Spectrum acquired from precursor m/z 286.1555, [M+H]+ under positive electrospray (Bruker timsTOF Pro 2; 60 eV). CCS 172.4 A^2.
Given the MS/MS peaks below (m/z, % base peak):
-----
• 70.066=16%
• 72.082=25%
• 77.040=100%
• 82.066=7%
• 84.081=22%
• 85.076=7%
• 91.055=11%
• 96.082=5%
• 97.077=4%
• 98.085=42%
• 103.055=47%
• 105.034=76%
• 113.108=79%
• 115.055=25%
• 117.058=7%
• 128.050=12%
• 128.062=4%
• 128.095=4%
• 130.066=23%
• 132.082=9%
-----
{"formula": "C16H19N3O2", "smiles": "CC1CN(Cc2cc(-c3ccccc3)on2)CC(=O)N1C"}
